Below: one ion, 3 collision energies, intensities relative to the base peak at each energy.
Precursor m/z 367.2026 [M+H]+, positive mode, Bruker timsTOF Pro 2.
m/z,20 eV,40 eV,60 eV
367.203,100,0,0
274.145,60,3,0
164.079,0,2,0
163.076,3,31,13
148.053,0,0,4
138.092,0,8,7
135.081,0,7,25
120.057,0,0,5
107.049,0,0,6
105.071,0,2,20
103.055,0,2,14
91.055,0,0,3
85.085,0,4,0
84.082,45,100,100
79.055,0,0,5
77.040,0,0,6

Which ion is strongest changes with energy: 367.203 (C22H27N2O3+) at the low end, 84.082 (C5H10N+) at the high end.
1. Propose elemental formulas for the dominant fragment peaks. 274.145 C16H20NO3+; 163.076 C10H11O2+; 135.081 C9H11O+; 105.071 C8H9+; 103.055 C8H7+; 84.082 C5H10N+
2. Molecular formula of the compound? C22H26N2O3
3. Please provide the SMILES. COc1ccc2c(c1)CC(C(=O)N1CCCC(Nc3ccccc3)C1)CO2
